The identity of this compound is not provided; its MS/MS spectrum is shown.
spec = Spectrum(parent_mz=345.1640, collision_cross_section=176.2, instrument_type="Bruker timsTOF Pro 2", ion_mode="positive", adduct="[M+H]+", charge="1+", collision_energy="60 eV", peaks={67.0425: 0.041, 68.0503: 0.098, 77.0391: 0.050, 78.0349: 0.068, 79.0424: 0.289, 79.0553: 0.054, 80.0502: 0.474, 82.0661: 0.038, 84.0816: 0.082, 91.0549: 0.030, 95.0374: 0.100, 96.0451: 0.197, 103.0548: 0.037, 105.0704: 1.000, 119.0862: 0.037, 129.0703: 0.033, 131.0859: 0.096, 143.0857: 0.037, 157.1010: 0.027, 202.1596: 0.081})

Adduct [M+H]+ -> M = 345.1640 - 1.0073 = 344.1567 Da
Even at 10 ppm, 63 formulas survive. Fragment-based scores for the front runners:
C16H25FN2O3S -0.8 ppm, 100%
C14H19F3N6O -1.5 ppm, 100%
C19H24N2O2S +2.5 ppm, 100%
C14H25ClN6S +5.0 ppm, 100%
C16H22F2N2O4 +5.7 ppm, 100%
The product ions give C19H24N2O2S and C14H19F3N6O the same support; formula: C19H24N2O2S (+2.5 ppm, RDBE 9).
So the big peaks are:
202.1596 C14H20N+, loss of C5H5NO2S
131.0859 C10H11+, loss of C9H14N2O2S
105.0704 C8H9+, loss of C11H16N2O2S
84.0816 C5H10N+, loss of C14H15NO2S; tetrahydropyridinium (piperidine type)
80.0502 C5H6N+, loss of C14H19NO2S
79.0553 C6H7+, loss of C13H18N2O2S
79.0424 C5H5N+, loss of C14H20NO2S
78.0349 C5H4N+, loss of C14H21NO2S
68.0503 C4H6N+, loss of C15H19NO2S
Substructure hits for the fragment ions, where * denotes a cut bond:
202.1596 *N1CCC(CCc2ccc(C)cc2)CC1
131.0859 *C(*)CCc1ccc(C)cc1
105.0704 *Cc1ccc(C)cc1
84.0816 *C1CCN(*)CC1
The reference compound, Cc1ccc(CCC2CCN(S(=O)(=O)c3cccnc3)CC2)cc1, has the formula C19H24N2O2S.
